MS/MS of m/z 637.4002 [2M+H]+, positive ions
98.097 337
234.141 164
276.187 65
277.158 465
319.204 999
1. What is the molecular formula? C16H23FN6
2. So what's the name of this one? N-{3-fluoro-4-[1-(propan-2-yl)-1H-1,2,3,4-tetrazol-5-yl]phenyl}-1-methylpiperidin-4-amine
3. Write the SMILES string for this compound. CC(C)n1nnnc1-c1ccc(NC2CCN(C)CC2)cc1F
4. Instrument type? Bruker timsTOF Pro 2
5. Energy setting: 40 eV
6. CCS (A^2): 254.4
